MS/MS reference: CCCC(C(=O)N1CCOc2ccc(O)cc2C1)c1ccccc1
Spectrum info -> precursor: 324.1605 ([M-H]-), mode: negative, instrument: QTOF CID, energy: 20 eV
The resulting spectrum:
>30%: m/z 135.0450 [C8H7O2-],324.1616 [C20H22NO3-]
5-30%: m/z 164.0718 [C9H10NO2-],147.0449 [C9H7O2-]
<5%: m/z 121.0291 [C7H5O2-],190.1230 [C12H16NO-],133.1017 [C10H13-],134.0373 [C8H6O2-],176.1076 [C11H14NO-]
CCS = 182.3
